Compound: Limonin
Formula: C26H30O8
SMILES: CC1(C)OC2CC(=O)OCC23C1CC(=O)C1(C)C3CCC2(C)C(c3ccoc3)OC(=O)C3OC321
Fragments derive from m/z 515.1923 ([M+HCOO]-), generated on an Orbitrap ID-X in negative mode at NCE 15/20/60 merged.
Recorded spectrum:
- s above 30% of base peak: 469.1852 [C26H29O8-]
- m 5-30%: 44.9977 [CHO2-] / 515.1901
- w below 5%: 229.1221 [C15H17O2-] / 411.1427 [C23H23O7-] / 471.1989 [C26H31O8-]
